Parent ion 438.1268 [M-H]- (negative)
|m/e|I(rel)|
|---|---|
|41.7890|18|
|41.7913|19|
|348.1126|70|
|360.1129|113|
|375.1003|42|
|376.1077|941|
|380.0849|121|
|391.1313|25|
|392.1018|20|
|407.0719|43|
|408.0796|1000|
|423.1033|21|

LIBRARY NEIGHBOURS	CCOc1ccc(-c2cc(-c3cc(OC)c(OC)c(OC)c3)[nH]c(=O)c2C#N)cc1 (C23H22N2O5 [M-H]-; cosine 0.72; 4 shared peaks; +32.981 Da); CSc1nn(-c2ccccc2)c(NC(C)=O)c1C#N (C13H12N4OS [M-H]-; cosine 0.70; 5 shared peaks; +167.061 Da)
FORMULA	C26H21N3O2S
FRAGMENTS	408.0796 C24H14N3O2S-; 407.0719 C24H13N3O2S-; 380.0849 C23H14N3OS-; 360.1129 C24H14N3O-
CLASS	Azoles / Imidazoles
SMILES	COc1ccc2cc(-c3nc(-c4ccc([S+](C)[O-])cc4)[nH]c3-c3ccncc3)ccc2c1
INSTRUMENT	Orbitrap ID-X
COLLISION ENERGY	NCE 60
